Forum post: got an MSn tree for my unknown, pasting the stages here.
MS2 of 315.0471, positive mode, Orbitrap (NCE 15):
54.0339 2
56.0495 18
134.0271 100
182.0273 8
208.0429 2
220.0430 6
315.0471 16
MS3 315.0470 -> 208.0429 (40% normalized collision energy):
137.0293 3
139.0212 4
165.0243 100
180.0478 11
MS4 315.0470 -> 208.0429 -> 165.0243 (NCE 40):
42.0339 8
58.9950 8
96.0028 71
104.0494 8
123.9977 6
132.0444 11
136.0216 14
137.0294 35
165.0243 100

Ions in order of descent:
C12H15N2O4S2+ -(C2H5NO2S)-> C10H10NO2S+ -(C2H3O)-> C8H7NOS+
Question: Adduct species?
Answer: [M+H]+
Question: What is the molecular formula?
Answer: C12H14N2O4S2
Question: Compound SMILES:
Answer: COc1cccc2sc(OC3CN(S(C)(=O)=O)C3)nc12
